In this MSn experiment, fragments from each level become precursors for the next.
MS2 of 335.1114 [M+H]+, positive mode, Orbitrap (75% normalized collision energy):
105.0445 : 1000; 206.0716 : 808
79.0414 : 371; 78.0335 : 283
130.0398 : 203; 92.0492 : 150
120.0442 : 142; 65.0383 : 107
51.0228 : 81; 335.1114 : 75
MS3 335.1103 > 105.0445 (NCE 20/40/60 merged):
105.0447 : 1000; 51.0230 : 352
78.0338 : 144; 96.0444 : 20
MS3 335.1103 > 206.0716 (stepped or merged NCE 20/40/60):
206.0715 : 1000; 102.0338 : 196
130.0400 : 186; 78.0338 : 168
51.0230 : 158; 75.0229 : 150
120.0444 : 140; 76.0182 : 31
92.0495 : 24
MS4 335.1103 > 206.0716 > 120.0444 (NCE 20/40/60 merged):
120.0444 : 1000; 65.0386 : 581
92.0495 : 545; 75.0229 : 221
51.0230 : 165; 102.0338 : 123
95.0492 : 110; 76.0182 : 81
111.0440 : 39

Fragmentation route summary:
C19H13F2N4+ -(C6H5F2N)-> C13H8N3+
Formula: C19H12F2N4
Class: Pyrimidines and pyrimidine derivatives
Smiles: Fc1ccc(Nc2nc(-c3ccncc3)nc3ccccc23)cc1F
